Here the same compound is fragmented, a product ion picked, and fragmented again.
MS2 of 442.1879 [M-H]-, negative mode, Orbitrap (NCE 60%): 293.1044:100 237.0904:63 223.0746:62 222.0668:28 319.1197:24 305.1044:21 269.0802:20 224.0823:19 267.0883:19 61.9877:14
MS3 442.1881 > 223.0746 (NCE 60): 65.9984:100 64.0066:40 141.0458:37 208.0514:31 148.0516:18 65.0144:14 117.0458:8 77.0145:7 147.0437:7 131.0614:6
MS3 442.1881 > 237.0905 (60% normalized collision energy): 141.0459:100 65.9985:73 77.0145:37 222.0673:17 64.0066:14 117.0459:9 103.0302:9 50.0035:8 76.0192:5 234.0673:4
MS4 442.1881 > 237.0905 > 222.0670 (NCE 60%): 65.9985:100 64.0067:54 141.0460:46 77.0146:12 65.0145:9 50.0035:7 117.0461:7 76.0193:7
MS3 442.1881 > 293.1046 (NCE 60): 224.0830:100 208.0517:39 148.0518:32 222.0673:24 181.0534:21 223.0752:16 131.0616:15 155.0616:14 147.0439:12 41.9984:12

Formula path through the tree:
C25H24N5O3- -(C12H15N2O2)-> C13H9N3O-
C25H24N5O3- -(C9H11NO)-> C16H13N4O2-
Question: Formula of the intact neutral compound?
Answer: C25H25N5O3
Question: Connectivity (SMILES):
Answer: COc1ccccc1N1CCN(C(=O)c2c[nH]c3c(c(C)nn3-c3ccccc3)c2=O)CC1
